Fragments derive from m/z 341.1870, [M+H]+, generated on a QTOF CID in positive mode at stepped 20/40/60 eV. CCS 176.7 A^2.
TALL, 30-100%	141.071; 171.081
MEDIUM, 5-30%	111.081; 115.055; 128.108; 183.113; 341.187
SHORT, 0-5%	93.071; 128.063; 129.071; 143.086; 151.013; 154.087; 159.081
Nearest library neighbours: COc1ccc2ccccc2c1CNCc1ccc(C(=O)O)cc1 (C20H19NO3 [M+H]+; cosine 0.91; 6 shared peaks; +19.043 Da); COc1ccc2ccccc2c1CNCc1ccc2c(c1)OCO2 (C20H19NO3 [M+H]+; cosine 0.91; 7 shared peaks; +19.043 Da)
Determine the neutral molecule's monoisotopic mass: 340.1787
Candidate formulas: C19H29ClO3 (-2.3 ppm), C20H24N2O3 (+3.0 ppm), C18H21FN6 (-4.3 ppm), C15H25ClN6O (+5.5 ppm), C16H30ClFO4 (-5.7 ppm); 41 CHNOPSFCl formulas within 10 ppm
So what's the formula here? C20H24N2O3
Tentative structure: COc1ccc2ccccc2c1CNC(=O)NC1CC2OCCCC12
What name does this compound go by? 1-[(2-methoxynaphthalen-1-yl)methyl]-3-{2-oxabicyclo[4.2.0]octan-7-yl}urea
